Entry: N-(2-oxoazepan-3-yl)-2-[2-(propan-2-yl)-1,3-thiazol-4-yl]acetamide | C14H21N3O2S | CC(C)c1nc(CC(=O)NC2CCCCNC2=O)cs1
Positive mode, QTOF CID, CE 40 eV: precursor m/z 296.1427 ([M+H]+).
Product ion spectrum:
**over 30%** 84.081, 140.053, 168.048
**5 to 30%** 129.103
**up to 5%** 70.996, 167.064, 185.075
